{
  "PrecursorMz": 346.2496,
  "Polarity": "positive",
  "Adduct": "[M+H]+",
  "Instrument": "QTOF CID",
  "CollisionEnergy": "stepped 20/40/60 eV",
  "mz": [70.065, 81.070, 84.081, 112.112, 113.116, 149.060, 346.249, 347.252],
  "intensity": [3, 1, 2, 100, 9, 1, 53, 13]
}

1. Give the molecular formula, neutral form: C20H31N3O2
2. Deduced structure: CCOc1cccc(C(=O)N2CCN(CC3CCCCN3C)CC2)c1
